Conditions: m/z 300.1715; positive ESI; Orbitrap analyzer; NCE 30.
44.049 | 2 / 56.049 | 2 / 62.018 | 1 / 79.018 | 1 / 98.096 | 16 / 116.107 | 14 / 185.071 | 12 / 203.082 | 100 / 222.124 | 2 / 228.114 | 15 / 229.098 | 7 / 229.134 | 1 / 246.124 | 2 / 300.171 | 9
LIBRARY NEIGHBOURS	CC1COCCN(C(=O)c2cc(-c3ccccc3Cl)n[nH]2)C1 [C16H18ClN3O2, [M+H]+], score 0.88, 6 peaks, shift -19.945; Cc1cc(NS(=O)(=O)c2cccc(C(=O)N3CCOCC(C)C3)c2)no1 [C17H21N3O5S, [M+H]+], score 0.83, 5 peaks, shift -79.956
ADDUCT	[M+H]+
NEUTRAL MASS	299.1634
FORMULA	C17H21N3O2
RDBE	9
SMILES	C(C)C1CN(C(=O)c2cc(Cc3ccccc3)[nH]n2)CCO1
